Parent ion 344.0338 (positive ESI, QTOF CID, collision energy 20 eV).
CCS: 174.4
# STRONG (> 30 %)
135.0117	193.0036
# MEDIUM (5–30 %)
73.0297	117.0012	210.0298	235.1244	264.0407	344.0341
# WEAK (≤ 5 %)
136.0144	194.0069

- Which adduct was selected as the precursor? [M+H]+
- Give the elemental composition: C12H13ClF3NO3S
- Total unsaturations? 5
- Tentative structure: CS(=O)(=O)CCC(=O)NC(c1ccc(Cl)cc1)C(F)(F)F
